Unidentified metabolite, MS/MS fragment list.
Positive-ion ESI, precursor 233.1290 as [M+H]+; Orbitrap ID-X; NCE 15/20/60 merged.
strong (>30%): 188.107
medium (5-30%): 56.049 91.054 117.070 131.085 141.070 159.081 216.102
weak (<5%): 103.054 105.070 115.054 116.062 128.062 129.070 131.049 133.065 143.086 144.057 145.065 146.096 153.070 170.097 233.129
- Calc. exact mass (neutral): 232.1212
- Any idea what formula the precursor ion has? C13H17N2O2+
- Determine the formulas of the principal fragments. 216.102 C13H14NO2+; 188.107 C12H14NO+; 159.081 C11H11O+; 141.070 C11H9+; 131.085 C10H11+; 117.070 C9H9+; 91.054 C7H7+; 56.049 C3H6N+
- m/z 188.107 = C12H14NO+
- List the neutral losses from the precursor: H3N (ammonia) to 216.102, CH3NO (formamide (or NH3 + CO)) to 188.107
- Which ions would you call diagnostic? 91.054 = benzyl/tropylium
- what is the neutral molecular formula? C13H16N2O2
- Determine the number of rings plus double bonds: 7
- Substructures: amide, lactam, benzene ring
- Output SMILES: CC1C(c2ccccc2)CC(=O)N1CC(N)=O
- Identify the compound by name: E1R
